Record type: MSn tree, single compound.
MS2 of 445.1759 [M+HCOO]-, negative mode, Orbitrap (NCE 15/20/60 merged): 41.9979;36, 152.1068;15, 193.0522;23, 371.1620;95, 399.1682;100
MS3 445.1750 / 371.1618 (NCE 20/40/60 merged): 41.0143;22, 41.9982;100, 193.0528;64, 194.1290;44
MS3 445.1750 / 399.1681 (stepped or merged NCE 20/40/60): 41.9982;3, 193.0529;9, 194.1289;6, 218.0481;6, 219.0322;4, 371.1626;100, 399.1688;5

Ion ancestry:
C21H26ClN6O3-, minus CH2O2 gives C20H24ClN6O-
Top-ranked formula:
C20H25ClN6O
Propose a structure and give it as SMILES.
O=C(CC1(Cn2cnnn2)CCCCC1)NCCc1c[nH]c2ccc(Cl)cc12
